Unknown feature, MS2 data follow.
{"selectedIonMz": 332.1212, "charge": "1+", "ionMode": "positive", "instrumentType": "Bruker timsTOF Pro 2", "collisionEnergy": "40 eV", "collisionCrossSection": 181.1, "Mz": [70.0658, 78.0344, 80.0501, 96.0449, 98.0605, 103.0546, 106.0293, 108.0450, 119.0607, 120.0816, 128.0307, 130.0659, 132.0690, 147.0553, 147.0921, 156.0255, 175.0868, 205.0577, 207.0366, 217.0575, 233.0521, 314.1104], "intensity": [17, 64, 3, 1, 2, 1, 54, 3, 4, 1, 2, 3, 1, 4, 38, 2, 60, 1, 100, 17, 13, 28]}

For [M+H]+ the neutral molecule weighs 332.1212 - 1.0073 = 331.1139.
Of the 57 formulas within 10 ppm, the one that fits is C17H15F2N3O2 (+2.1 ppm, RDBE 11).
Fragment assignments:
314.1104 C17H14F2N3O+, loss of water (H2O)
233.0521 C12H7F2N2O+, loss of C5H9NO
217.0575 C12H7F2N2+, loss of C5H9NO2
175.0868 C10H11N2O+, loss of C7H5F2NO
147.0921 C9H11N2+, loss of C8H5F2NO2
106.0293 C6H4NO+, loss of C11H12F2N2O
70.0658 C4H8N+, loss of C13H8F2N2O2; pyrrolinium (proline/pyrrolidine immonium)
Substructure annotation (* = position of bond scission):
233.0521 *c1cccc(C(=O)Nc2ccc(F)c(F)c2)n1
175.0868 *c1cccc(C(=O)N2CCCC2)n1
70.0658 *N1CCCC1
Solution: N-(3,4-difluorophenyl)-6-(pyrrolidine-1-carbonyl)pyridine-2-carboxamide (C17H15F2N3O2), SMILES O=C(Nc1ccc(F)c(F)c1)c1cccc(C(=O)N2CCCC2)n1.
